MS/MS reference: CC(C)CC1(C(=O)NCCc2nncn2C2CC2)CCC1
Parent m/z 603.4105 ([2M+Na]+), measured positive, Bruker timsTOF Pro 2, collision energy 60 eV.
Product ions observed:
over 30%: 112.077 [C6H10NO+] / 313.200 [C16H26N4NaO+] | 5 to 30%: 159.117
Ion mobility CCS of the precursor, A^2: 248.1
